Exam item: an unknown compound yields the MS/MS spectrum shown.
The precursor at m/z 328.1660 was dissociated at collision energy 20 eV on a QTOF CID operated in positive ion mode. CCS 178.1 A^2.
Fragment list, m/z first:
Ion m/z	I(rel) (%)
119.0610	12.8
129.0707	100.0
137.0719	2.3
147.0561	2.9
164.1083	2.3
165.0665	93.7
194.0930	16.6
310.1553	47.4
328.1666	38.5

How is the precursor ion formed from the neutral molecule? [M+H]+. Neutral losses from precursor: H2O (water) to 310.1553. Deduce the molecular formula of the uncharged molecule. C18H21N3O3. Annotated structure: O=C(NCC1(O)Cc2ccccc2C1)c1c[nH]nc1C1CCOC1.
